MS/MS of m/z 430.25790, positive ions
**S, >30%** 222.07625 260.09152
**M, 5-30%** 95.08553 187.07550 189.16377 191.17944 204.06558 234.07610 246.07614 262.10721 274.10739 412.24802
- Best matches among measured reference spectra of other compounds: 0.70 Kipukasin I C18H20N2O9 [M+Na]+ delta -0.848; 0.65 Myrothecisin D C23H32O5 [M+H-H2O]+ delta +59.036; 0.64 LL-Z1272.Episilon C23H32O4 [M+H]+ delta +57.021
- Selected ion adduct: [M+H]+
- What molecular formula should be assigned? C25H35NO5
- PRECURSOR_FORMULA: C25H36NO5+
- Compound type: Isoindolines
- Name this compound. Stachybotramide
- Structure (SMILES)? Oc1cc2c(c3c1CC1(O3)C(C)CCC3C(C)(C)C(O)CCC31C)CN(CCO)C2=O
- Which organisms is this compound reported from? Stachybotrys cylindrospora, Stachybotrys chartarum
- Instrument: Orbitrap ID-X
- CE: NCE 45
